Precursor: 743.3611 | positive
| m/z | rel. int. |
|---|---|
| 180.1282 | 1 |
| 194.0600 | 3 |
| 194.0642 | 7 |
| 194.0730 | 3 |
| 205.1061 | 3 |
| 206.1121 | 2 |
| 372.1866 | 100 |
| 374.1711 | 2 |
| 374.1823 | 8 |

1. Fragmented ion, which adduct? [2M+H]+
2. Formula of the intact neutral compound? C19H25N5OS
3. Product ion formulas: 372.1866 C19H26N5OS+; 194.0642 C10H12NOS+
4. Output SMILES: c1(C2CCCC2)nc(C)c(C(=O)N2CCC(Nc3cccnn3)CC2)s1
5. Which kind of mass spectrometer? Bruker timsTOF Pro 2
6. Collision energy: 40 eV
7. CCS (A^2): 275.9
